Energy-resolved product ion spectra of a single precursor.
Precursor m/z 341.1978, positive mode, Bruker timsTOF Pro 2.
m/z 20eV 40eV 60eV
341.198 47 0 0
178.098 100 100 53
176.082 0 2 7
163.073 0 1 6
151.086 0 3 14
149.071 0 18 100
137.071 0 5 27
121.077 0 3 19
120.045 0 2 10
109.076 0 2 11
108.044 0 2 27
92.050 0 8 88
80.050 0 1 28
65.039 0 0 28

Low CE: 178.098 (C9H12N3O+) most intense. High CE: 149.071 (C8H9N2O+) most intense.
Adduct	[M+H]+
Fragments	178.098 C9H12N3O+, 151.086 C8H11N2O+, 149.071 C8H9N2O+, 137.071 C7H9N2O+, 121.077 C7H9N2+, 120.045 C7H6NO+, 109.076 C6H9N2+, 108.044 C6H6NO+
Formula	C19H24N4O2
Name	2-{3-methyl-4-oxo-3H,4H,5H,6H,7H,8H-pyrido[3,4-d]pyrimidin-7-yl}-N-(2,4,6-trimethylphenyl)acetamide
Smiles	Cc1cc(C)c(NC(=O)CN2CCc3c(ncn(C)c3=O)C2)c(C)c1
